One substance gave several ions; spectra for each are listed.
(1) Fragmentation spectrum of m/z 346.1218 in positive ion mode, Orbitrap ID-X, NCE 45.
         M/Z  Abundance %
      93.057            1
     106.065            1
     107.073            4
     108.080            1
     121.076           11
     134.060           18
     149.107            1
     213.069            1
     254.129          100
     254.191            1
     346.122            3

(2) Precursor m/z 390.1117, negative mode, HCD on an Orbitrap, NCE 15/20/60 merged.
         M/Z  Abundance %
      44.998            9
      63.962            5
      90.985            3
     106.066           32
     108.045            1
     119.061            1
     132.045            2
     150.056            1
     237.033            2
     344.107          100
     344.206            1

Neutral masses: 345.1145 from 346.1218 as [M+H]+; 345.1135 from 390.1117 as [M+HCOO]-.
Formula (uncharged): C17H19N3O3S. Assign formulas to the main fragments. from the [M+HCOO]- precursor, 344.107 C17H18N3O3S-; 106.066 C7H8N-; 63.962 O2S-. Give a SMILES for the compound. C1CCS(=O)(=O)N1c1cccc(NC(=O)Cc2ccc(C)nc2)c1.
